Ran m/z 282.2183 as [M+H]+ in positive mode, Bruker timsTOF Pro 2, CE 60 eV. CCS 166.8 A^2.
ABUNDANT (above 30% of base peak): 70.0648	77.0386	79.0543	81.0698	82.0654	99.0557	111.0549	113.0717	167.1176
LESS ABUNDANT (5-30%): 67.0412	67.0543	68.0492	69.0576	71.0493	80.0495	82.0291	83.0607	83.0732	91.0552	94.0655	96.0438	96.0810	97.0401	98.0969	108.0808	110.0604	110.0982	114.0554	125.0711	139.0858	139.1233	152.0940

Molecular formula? C15H27N3O2
What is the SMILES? COC1CCN(C(=O)N2CCC3CCC(C2)N3C)CC1
Identify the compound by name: 3-(4-methoxypiperidine-1-carbonyl)-9-methyl-3,9-diazabicyclo[4.2.1]nonane
